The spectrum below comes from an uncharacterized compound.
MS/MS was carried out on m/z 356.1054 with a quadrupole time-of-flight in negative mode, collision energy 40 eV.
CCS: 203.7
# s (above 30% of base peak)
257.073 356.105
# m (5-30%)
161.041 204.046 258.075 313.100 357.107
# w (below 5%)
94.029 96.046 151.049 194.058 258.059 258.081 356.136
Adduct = [M-H]-
Formula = C18H16FN3O4
Smiles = c1cccc(F)c1-c1ccc(C(=O)N2CCC3(CC2)NC(=O)NC3=O)o1
Name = 8-[5-(2-fluorophenyl)furan-2-carbonyl]-1,3,8-triazaspiro[4.5]decane-2,4-dione
